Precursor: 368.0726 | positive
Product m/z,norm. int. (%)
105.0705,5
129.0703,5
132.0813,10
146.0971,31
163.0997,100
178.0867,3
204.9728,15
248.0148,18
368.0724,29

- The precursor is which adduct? [M+H]+
- Identify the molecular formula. C17H18ClNO4S
- Major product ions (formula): 248.0148 C9H11ClNO3S+; 204.9728 C7H6ClO3S+; 163.0997 C10H13NO+; 146.0971 C10H12N+; 132.0813 C9H10N+; 129.0703 C10H9+; 105.0705 C8H9+
- Structure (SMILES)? c1cc(Cl)cc(OC)c1S(=O)(=O)N1CCOC(c2ccccc2)C1
- Substance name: 4-(4-chloro-2-methoxybenzenesulfonyl)-2-phenylmorpholine
- Which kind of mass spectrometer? Bruker timsTOF Pro 2
- Collision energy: 20 eV
- Collision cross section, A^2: 181.5
